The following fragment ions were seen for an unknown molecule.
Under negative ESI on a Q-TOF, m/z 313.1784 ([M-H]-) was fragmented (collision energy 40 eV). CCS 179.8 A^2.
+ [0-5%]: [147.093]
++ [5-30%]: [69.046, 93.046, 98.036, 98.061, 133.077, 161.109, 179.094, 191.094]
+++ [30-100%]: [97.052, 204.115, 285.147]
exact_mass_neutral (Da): 314.1855. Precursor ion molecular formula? C16H21N6O-. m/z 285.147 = C14H17N6O-. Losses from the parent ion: C2H4 (ethylene) to 285.147. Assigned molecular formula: C16H22N6O. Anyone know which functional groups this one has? amide, aniline nitrogen, pyridine, pyrrolidine. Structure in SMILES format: CCn1ncnc1CNC(=O)C1CN(c2ccccn2)CC1C.
